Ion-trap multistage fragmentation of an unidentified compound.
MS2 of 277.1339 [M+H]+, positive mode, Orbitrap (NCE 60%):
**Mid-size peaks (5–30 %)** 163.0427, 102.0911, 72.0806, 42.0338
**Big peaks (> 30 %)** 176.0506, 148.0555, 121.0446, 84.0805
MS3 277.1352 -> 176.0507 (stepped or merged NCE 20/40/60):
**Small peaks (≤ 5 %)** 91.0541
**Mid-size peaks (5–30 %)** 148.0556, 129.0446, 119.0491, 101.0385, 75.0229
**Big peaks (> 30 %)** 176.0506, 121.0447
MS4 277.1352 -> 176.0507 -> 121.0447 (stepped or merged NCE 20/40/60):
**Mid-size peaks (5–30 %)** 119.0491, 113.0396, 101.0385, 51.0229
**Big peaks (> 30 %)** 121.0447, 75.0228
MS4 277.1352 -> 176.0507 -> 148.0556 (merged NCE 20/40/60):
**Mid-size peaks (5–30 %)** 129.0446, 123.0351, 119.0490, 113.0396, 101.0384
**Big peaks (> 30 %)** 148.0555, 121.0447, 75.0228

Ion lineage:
C15H18FN2O2+ -(C5H11NO)-> C10H7FNO+ -(C2HNO)-> C8H6F+
C15H18FN2O2+ -(C5H11NO)-> C10H7FNO+ -(CO)-> C9H7FN+
1. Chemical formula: C15H17FN2O2
2. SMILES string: Cc1cc(F)cc2[nH]c(C(=O)NC3(CCO)CC3)cc12
